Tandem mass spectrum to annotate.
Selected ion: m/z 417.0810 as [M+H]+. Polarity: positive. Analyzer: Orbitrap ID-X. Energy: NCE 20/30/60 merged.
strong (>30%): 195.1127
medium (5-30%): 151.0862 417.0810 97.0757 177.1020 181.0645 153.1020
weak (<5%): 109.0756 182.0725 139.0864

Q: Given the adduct [M+H]+, what is the neutral mass? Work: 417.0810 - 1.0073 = 416.0737 Da.
Allowing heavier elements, C20H21BrN2O3 fits at +0.4 ppm (RDBE 11).
Which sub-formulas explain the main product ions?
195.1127 C10H15N2O2+, loss of C10H7BrO
181.0645 C13H9O+, loss of C7H13BrN2O2
177.1020 C10H13N2O+, loss of C10H9BrO2
153.1020 C8H13N2O+, loss of C12H9BrO2
151.0862 C8H11N2O+, loss of C12H11BrO2
109.0756 C6H9N2+, loss of C14H13BrO3
97.0757 C5H9N2+, loss of C15H13BrO3
The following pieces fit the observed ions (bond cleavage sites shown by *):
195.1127 *CC(O)Cn1nc(C)c(C(C)=O)c1C
177.1020 *CC(*)Cn1nc(C)c(C(C)=O)c1C
153.1020 *Cn1nc(C)c(C(C)=O)c1C
151.0862 *Cn1nc(C)c(C(C)=O)c1C
Candidate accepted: CC(=O)c1c(C)nn(CC(O)COc2ccc3cc(Br)ccc3c2)c1C, C20H21BrN2O3.
